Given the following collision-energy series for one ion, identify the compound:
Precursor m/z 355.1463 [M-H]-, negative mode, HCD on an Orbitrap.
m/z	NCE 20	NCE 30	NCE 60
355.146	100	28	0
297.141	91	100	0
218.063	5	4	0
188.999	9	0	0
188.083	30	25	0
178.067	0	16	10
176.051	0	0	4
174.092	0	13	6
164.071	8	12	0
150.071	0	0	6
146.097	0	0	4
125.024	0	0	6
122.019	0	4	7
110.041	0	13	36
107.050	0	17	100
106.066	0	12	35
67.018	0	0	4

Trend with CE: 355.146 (C20H20FN2O3-) dominant early, 107.050 (C7H7O-) dominant late.
List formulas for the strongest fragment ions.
297.141 C18H18FN2O-; 178.067 C10H9FNO-; 174.092 C11H12NO-; 164.071 C9H10NO2-; 110.041 C6H5FN-; 107.050 C7H7O-; 106.066 C7H8N-
Give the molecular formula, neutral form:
C20H21FN2O3
Structure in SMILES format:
Cc1ccc(OCC(=O)NCC2CC(=O)N(c3ccc(F)cc3)C2)cc1
